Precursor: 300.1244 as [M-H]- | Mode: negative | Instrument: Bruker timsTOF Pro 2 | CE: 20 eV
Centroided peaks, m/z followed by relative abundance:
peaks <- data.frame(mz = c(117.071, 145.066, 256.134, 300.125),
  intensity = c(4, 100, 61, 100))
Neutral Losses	CO2 (carbon dioxide) to 256.134
Formula	C17H19NO4
Smiles	Cc1c(C(=O)N2CCC(C)(C(=O)O)C2)oc2c(C)cccc12
